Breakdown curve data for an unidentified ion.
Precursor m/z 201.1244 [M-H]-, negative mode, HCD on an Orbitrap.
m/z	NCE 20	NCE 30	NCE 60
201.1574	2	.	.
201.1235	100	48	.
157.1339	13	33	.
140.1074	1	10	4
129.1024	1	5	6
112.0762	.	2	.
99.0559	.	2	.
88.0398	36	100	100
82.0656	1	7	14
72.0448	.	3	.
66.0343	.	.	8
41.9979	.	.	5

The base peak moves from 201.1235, C9H17N2O3-, at the lowest energy to 88.0398, C3H6NO2-, at the highest.
Fragments: 157.1339 C8H17N2O-, 88.0398 C3H6NO2-, 82.0656 C5H8N-
Formula: C9H18N2O3
Class: Carboxylic acids and derivatives
Name: L-Leucyl-L-alanine
Smiles: CC(C)CC(N)C(=O)NC(C)C(=O)O
